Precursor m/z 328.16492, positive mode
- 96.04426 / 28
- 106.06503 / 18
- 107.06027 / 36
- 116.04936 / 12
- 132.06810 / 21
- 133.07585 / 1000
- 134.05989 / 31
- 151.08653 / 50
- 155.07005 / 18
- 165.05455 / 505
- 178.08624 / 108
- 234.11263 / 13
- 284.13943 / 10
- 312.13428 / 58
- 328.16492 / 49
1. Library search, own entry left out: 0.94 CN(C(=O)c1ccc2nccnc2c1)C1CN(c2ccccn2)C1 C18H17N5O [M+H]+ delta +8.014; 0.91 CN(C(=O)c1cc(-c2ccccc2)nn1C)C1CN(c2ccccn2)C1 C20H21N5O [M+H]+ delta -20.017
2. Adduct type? [M+H]+
3. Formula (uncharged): C18H21N3O3
4. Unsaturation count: 10
5. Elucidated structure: COc1ccc(C(=O)N(C)C2CN(c3ccccn3)C2)cc1OC
6. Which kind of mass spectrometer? Orbitrap ID-X
7. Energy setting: NCE 45%
